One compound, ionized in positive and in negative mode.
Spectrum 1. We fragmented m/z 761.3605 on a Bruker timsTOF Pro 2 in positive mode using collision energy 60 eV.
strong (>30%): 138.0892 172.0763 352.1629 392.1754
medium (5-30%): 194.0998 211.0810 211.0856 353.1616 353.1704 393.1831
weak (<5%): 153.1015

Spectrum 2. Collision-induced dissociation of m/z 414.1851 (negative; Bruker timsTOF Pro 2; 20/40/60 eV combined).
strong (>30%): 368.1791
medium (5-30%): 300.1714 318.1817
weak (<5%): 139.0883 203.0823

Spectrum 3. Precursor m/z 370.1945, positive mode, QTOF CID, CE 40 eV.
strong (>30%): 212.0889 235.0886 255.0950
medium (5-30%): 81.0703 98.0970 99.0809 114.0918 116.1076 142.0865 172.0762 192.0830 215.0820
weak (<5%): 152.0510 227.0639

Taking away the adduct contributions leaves 369.1856 from 761.3605 as [2M+Na]+, 369.1869 from 414.1851 as [M+HCOO]-, 369.1872 from 370.1945 as [M+H]+.
Give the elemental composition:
C18H25F2N3O3
For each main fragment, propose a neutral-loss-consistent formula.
from the [M+HCOO]- precursor, 368.1791 C18H24F2N3O3-, 318.1817 C17H24N3O3-, 300.1714 C17H22N3O2-, 203.0823 C11H11N2O2-
Compound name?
N-{1-[2-(difluoromethoxy)phenyl]pyrrolidin-3-yl}-2-(hydroxymethyl)-3-methylpyrrolidine-1-carboxamide
What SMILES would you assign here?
CC1CCN(C(=O)NC2CCN(c3ccccc3OC(F)F)C2)C1CO
